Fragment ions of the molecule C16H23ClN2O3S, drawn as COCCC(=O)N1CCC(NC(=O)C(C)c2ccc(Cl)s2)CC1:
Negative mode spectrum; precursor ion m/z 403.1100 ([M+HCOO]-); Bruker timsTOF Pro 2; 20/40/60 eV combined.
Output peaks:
109.0107 (6, C6H5S-), 135.9868 (3, C6H2NOS-), 289.1030 (3), 306.1064 (14), 321.1290 (24, C16H21N2O3S-), 325.0790 (29, C15H18ClN2O2S-), 357.1047 (100, C16H22ClN2O3S-)
